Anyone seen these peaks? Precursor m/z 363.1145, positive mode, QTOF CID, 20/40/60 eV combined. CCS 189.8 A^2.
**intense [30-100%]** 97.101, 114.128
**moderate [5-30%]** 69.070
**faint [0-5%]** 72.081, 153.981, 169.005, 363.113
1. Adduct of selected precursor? [M+H]+
2. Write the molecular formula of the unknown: C15H23ClN2O4S
3. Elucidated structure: COC(=O)c1cc(Cl)cc(S(=O)(=O)NC(C)(CN)CC(C)C)c1
4. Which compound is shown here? methyl 3-[(1-amino-2,4-dimethylpentan-2-yl)sulfamoyl]-5-chlorobenzoate
